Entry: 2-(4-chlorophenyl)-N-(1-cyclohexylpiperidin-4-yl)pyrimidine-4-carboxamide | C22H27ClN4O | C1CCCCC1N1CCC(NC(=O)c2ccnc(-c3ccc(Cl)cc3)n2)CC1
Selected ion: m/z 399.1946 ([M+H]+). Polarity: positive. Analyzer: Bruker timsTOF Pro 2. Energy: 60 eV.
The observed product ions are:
intense (>30%)	189.0224 [C10H6ClN2+]
moderate (5-30%)	84.0822 [C5H10N+],191.0376 [C10H8ClN2+],234.0441 [C11H9ClN3O+]
faint (<5%)	82.0662 [C5H8N+],83.0867 [C6H11+],138.0114,162.0115,166.1598 [C11H20N+],216.0332 [C11H7ClN3+],246.0435 [C12H9ClN3O+]
